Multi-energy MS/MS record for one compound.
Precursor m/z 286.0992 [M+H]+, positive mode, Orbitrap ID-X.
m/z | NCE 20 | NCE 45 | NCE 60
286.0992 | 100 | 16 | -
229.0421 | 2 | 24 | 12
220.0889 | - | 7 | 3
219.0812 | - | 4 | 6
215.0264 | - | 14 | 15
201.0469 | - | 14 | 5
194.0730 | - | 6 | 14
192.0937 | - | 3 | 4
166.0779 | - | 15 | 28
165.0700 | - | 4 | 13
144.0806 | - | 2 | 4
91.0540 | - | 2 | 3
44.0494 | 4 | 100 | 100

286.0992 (C17H17ClNO+) dominates at low energy and 44.0494 (C2H6N+) at high energy.
1. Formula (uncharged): C17H16ClNO
2. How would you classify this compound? Organoheterocyclic compounds > Benzoxepines > Dibenzoxepines
3. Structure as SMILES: CN1CC2c3ccccc3Oc3ccc(Cl)cc3C2C1
4. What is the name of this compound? Asenapine
